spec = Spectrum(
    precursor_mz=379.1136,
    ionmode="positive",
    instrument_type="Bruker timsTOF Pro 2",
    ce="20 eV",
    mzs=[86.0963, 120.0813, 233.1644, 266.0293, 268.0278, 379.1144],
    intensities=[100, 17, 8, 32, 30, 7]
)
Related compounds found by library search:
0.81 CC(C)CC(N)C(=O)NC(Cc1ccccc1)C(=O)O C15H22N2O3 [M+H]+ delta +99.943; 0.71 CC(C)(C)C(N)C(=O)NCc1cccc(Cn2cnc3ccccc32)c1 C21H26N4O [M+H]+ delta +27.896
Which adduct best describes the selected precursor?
[M+H]+
Computed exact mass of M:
378.1055
Determine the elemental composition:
C17H23BrN4O
Annotate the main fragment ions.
266.0293 C11H13BrN3+, 233.1644 C14H21N2O+, 120.0813 C8H10N+, 86.0963 C5H12N+
Compute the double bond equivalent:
8
Which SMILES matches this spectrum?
CC(C)CC(N)C(=O)Nc1ccc(CCn2cc(Br)cn2)cc1
